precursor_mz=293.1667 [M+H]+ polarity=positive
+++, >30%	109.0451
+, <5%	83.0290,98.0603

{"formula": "C16H21FN2O2", "rdbe": "7", "smiles": "CC(C)N(Cc1ccc(F)cc1)C(=O)C1CCCC(=O)N1", "instrument": "Bruker timsTOF Pro 2", "collision_energy": "40 eV", "ccs": "171.0"}
